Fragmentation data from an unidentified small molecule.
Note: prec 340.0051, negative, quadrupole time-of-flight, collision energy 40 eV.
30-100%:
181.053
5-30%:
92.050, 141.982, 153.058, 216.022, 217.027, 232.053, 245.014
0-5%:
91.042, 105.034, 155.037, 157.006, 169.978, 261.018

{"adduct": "[M-H]-", "fragments": "245.014 C12H7NO3S-; 169.978 C7H3ClO3-; 92.050 C6H6N-", "formula": "C14H12ClNO5S", "smiles": "c1cccc(NS(=O)(=O)c2cc(OC)c(C(=O)O)cc2Cl)c1"}
